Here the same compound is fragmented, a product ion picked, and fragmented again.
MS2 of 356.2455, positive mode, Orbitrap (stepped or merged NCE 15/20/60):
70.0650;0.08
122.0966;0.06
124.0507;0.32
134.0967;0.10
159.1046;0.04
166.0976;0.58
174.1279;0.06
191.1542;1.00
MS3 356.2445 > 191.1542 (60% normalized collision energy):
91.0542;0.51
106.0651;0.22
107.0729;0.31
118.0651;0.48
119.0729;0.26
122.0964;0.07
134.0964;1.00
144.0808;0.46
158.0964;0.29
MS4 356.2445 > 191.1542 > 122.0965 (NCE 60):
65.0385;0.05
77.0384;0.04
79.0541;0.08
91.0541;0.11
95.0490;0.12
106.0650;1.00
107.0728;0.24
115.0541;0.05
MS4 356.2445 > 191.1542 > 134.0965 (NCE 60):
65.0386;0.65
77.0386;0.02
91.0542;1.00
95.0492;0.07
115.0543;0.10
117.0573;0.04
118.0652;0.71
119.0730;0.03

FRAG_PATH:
C20H30N5O+ -(C8H11N3O)-> C12H19N2+ -(C4H7N)-> C8H12N+
C20H30N5O+ -(C8H11N3O)-> C12H19N2+ -(C3H7N)-> C9H12N+
Q: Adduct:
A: [M+H]+
Q: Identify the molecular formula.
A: C20H29N5O
Q: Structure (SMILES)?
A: CCCc1cc(NC(=O)N2Cc3ccccc3N(C)CC2CC)n(C)n1
